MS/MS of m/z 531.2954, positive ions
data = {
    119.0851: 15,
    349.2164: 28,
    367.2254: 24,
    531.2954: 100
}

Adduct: [M+H]+
Neutral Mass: 530.2880
Formula: C30H42O8
Precursor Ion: C30H43O8+
Class: Lipids and lipid-like molecules > Steroids and steroid derivatives > Steroid lactones
Smiles: CC1OC(OC2C=C3CCC4C(CCC5(C)C(c6ccc(=O)oc6)CCC45O)C3(C)CC2)C(O)C(O)C1O
Name: proscillaridin
Instrument: Orbitrap ID-X
Collision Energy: NCE 20%
